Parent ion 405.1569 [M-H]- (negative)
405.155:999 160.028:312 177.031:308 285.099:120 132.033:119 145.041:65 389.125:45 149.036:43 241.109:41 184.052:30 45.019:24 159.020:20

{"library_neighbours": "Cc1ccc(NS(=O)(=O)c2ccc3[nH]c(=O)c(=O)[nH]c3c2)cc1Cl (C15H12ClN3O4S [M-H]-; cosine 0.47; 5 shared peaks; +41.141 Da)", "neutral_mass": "406.1641", "formula": "C22H22N4O4", "fragments": "389.125 C21H17N4O4-, 285.099 C14H13N4O3-, 160.028 C8H4N2O2-, 145.041 C8H5N2O-, 132.033 C7H4N2O-", "smiles": "COc1ccnc2[nH]cc(C(=O)C(=O)N3CCN(C(=O)c4ccccc4)CC3C)c12", "instrument": "Orbitrap ID-X", "collision_energy": "merged NCE 20/45/60"}
